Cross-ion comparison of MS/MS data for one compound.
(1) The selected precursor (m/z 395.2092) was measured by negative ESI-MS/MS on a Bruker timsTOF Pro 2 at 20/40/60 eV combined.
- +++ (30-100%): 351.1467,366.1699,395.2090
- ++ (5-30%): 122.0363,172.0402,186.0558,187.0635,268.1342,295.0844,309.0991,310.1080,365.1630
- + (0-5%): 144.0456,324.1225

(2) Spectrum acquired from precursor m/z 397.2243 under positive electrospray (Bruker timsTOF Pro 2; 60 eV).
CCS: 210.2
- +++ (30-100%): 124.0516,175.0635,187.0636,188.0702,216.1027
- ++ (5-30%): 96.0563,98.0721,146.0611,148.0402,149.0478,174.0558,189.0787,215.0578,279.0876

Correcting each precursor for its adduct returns 396.2165 from 395.2092 as [M-H]-; 396.2170 from 397.2243 as [M+H]+.
Provide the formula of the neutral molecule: C22H28N4O3. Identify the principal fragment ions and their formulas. from the [M+H]+ precursor, 216.1027 C13H14NO2+; 174.0558 C10H8NO2+; 146.0611 C9H8NO+; 124.0516 C5H6N3O+; 98.0721 C4H8N3+. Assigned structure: CCOc1cc2c(c3[nH]c(C(=O)Nc4cc(C)nn4C(C)(C)C)cc13)OC(C)C2. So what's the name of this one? N-(1-tert-butyl-3-methyl-1H-pyrazol-5-yl)-5-ethoxy-2-methyl-2H,3H,8H-furo[3,2-g]indole-7-carboxamide.
